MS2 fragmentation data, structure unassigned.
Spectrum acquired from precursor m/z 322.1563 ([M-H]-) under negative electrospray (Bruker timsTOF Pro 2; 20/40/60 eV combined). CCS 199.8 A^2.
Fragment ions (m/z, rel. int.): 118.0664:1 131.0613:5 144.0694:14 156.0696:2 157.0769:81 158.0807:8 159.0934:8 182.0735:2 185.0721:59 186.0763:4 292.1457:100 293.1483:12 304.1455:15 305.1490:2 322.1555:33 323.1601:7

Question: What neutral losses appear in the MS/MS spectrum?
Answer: H2O (water) to 304.1455, CH2O (formaldehyde) to 292.1457
Question: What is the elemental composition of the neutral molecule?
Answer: C19H21N3O2
Question: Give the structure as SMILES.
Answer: c1(C(CO)NC(=O)CCc2nc3c(C)cccc3[nH]2)ccccc1
